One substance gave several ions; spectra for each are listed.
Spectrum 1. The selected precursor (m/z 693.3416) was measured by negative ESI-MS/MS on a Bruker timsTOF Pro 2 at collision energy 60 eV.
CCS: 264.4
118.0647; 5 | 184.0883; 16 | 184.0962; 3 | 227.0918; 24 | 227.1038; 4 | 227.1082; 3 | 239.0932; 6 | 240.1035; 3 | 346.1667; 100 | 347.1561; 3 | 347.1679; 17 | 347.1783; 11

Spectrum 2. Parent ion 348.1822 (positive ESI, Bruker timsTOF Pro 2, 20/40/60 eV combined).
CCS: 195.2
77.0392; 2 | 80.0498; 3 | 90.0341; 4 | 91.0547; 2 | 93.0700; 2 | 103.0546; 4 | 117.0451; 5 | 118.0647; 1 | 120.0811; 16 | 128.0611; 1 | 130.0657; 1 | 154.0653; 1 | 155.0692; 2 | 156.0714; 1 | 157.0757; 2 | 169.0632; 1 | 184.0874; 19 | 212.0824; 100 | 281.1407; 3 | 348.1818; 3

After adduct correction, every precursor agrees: 347.1744 from 693.3416 as [2M-H]-; 347.1749 from 348.1822 as [M+H]+.
FORMULA: C20H21N5O
FRAGMENTS: from the [M+H]+ precursor, 212.0824 C12H10N3O+, 184.0874 C11H10N3+, 120.0811 C8H10N+, 117.0451 C7H5N2+, 90.0341 C6H4N+
SMILES: O=C(c1ccc(-c2nc(C3CC3)n[nH]2)cc1)N1CCCC1c1ccc[nH]1
